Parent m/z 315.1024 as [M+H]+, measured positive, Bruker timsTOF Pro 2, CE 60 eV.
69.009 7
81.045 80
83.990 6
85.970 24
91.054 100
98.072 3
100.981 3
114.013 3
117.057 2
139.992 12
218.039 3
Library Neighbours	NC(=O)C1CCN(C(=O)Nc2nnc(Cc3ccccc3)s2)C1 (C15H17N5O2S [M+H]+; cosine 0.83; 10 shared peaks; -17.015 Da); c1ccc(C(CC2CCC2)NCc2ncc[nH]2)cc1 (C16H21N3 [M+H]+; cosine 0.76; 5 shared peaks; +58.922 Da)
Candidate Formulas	C14H14N6OS (+0.5 ppm), C10H20ClFN4O2S (-9.0 ppm), C14H19FN2OS2 (+9.0 ppm); 59 CHNOPSFCl formulas within 10 ppm
Formula	C14H14N6OS
Fragments	139.992 C4H2N3OS+, 91.054 C7H7+, 83.990 C3H2NS+, 81.045 C4H5N2+, 69.009 C2HN2O+
Groups	urea; benzene ring; pyrazole
Smiles	O=C(NCc1cc[nH]n1)Nc1nnc(Cc2ccccc2)s1
Name	1-(5-benzyl-1,3,4-thiadiazol-2-yl)-3-[(1H-pyrazol-3-yl)methyl]urea
